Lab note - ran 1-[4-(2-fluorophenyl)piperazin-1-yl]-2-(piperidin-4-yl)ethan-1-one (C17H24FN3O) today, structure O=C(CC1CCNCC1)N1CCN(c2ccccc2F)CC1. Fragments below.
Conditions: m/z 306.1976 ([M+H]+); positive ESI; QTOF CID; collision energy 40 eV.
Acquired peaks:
- >30%: 181.114, 138.072, 126.092, 82.066
- 5-30%: 289.171, 207.094, 179.099, 83.050
- <5%: 165.083, 98.097, 80.050
CCS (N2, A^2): 178.9
